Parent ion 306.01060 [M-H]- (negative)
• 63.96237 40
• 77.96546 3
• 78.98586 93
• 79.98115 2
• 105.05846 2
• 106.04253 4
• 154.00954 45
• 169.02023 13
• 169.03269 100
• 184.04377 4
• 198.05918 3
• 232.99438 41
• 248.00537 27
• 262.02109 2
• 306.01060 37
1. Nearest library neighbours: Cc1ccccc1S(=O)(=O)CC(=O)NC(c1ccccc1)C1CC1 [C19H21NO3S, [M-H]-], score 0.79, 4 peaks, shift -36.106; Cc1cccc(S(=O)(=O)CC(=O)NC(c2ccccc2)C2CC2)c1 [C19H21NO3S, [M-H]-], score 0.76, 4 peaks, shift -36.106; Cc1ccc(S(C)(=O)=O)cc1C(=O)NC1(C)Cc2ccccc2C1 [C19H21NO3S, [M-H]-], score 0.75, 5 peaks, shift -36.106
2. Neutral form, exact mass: 307.0184
3. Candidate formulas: C9H9NO11 (+1.0 ppm), C10H13NO6S2 (-1.8 ppm), C9H11FN3O4PS (-4.3 ppm); 36 CHNOPSFCl formulas within 5 ppm
4. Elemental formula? C10H13NO6S2
5. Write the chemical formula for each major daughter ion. 248.00537 C8H10NO4S2-; 232.99438 C8H9O4S2-; 184.04377 C8H10NO2S-; 169.03269 C8H9O2S-; 169.02023 C7H7NO2S-; 154.00954 C7H6O2S-; 78.98586 CH3O2S-; 63.96237 O2S-
6. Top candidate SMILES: Cc1ccc(S(C)(=O)=O)cc1S(=O)(=O)NCC(=O)O
7. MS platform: Orbitrap ID-X, MSn scans merged into one pseudo-MS2
8. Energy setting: stepped or merged NCE 20/30/40/60
